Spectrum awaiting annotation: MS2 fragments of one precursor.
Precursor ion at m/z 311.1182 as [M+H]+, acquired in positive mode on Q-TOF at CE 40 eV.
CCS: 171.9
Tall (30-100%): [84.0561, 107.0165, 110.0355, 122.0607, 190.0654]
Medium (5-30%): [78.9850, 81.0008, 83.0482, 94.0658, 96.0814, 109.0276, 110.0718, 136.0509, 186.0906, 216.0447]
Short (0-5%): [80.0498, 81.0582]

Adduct [M+H]+ -> M = 311.1182 - 1.0073 = 310.1109 Da
46 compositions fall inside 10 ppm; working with C13H18N4O3S (+3.1 ppm; RDBE 7).
Top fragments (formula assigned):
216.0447 C7H10N3O3S+, loss of C6H9N
190.0654 C6H12N3O2S+, loss of C7H7NO
122.0607 C7H8NO+, loss of C6H11N3O2S
110.0355 C4H4N3O+, loss of C9H15NO2S
107.0165 C3H7O2S+, loss of C10H12N4O
96.0814 C6H10N+, loss of C7H9N3O3S
84.0561 C3H6N3+, loss of C10H13NO3S
Substructures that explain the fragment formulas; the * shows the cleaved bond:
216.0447 *C(=O)Nc1ccn(CCS(C)(=O)=O)n1
190.0654 *Nc1ccn(CCS(C)(=O)=O)n1
122.0607 *C(=O)c1[nH]c(C)cc1C
110.0355 *C(=O)Nc1ccn(*)n1
Output: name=N-[1-(2-methanesulfonylethyl)-1H-pyrazol-3-yl]-3,5-dimethyl-1H-pyrrole-2-carboxamide; formula=C13H18N4O3S; smiles=Cc1cc(C)c(C(=O)Nc2ccn(CCS(C)(=O)=O)n2)[nH]1
